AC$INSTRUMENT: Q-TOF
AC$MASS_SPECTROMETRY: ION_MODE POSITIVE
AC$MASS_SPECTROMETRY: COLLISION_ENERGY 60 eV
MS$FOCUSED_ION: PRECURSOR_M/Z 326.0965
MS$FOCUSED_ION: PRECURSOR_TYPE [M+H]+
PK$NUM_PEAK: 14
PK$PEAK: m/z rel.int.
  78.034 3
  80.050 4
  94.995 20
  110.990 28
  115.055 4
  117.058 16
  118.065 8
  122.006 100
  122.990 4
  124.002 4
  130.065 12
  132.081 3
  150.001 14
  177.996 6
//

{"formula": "C17H15N3O2S", "name": "3-{1-[5-(thiophen-2-yl)-1,3-oxazole-4-carbonyl]pyrrolidin-2-yl}pyridine", "smiles": "O=C(c1ncoc1-c1cccs1)N1CCCC1c1cccnc1"}
